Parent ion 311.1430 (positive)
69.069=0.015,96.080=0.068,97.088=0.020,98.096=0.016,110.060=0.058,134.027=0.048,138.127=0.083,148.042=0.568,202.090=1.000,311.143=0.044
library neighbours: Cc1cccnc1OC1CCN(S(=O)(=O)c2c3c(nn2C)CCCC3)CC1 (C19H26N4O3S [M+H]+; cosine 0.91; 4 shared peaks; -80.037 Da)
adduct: [M+H]+
formula: C15H22N2O3S
fragments: 202.090 C9H16NO2S+, 148.042 C5H10NO2S+, 138.127 C9H16N+
smiles: C1CC1S(=O)(=O)N1CCCC(COc2cccc(C)n2)C1
instrument: Orbitrap ID-X
collision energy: NCE 30%
